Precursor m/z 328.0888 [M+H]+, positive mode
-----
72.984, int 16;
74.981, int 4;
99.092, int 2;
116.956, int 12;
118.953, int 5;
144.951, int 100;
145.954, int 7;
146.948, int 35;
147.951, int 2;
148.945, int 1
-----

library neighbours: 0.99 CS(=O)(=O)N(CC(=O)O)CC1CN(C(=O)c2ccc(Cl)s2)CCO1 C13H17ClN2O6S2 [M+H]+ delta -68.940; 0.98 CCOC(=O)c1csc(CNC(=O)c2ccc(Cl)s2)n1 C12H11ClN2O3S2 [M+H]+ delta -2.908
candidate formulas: C8H17ClF3N3O5 (+2.0 ppm), C14H18ClN3O2S (+2.1 ppm), C20H10FN3O (+2.2 ppm); 72 CHNOPSFCl formulas within 10 ppm
formula: C14H18ClN3O2S
smiles: N1(CC(=O)NC2CC2)CCN(C(=O)c2ccc(Cl)s2)CC1
instrument: Bruker timsTOF Pro 2
collision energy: 60 eV
ccs: 182.3
